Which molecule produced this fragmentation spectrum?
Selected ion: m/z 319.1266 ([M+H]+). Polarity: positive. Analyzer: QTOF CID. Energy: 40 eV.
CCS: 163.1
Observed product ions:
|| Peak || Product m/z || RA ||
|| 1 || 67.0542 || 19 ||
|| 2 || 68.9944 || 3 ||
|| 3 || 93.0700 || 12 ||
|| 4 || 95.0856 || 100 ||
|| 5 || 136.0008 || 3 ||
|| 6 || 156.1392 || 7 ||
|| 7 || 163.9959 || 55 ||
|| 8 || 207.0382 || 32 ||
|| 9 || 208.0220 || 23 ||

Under [M+H]+, neutral M equals 319.1266 - 1.0073 = 318.1193 Da.
Taking C14H17F3N2O3 from the 57 candidates at 10 ppm (+0.6 ppm error, RDBE 6).
Taking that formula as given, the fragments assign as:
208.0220 C7H5F3NO3+, loss of C7H13N
207.0382 C7H6F3N2O2+, loss of C7H12O
163.9959 C5HF3NO2+, loss of C9H17NO
156.1392 C9H18NO+, loss of C5F3NO2
95.0856 C7H11+, loss of C7H7F3N2O3
93.0700 C7H9+, loss of C7H9F3N2O3
67.0542 C5H7+, loss of C9H11F3N2O3
Substructures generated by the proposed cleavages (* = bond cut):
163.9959 *C(=O)c1conc1C(F)(F)F
156.1392 *N1CCOC2(CCCCC2)C1
95.0856 *CC1(*)CCCCC1
93.0700 *CC1(*)CCCCC1
Note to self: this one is O=C(c1conc1C(F)(F)F)N1CCOC2(CCCCC2)C1, C14H17F3N2O3.
